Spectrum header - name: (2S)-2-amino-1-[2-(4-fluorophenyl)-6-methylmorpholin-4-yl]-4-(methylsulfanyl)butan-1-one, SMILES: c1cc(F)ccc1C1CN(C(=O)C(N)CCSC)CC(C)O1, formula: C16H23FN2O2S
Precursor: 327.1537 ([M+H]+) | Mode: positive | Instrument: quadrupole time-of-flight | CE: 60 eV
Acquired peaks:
- 77.039(25)
- 103.055(100)
- 109.045(97)
- 122.052(22)
- 123.061(62)
- 136.056(30)
- 146.054(44)
- 148.056(43)
CCS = 177.2
